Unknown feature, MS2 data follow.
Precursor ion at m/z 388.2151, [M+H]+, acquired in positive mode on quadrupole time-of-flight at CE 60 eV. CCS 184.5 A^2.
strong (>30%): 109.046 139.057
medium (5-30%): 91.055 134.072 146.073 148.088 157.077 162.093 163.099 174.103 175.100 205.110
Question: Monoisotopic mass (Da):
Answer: 387.2071
Question: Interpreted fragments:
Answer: 139.057 C8H8FO+, 109.046 C7H6F+
Question: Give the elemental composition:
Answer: C20H26FN5O2
Question: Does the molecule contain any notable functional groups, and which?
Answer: amide, methoxy, secondary amine, aniline nitrogen, benzene ring, pyrrolidine, pyrimidine
Question: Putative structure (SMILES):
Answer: CNC(=O)c1nc(C)c(C)c(N2CCC(NCc3cc(F)cc(OC)c3)C2)n1
